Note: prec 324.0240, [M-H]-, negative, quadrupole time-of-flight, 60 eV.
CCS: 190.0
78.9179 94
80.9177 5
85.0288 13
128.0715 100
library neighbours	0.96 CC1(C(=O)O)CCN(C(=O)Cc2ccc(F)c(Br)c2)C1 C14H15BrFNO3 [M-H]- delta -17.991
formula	C14H16BrNO3
fragments	128.0715 C6H10NO2-; 85.0288 C4H5O2-; 78.9179 Br-
smiles	CC1(C(=O)O)CCN(C(=O)Cc2ccccc2Br)C1
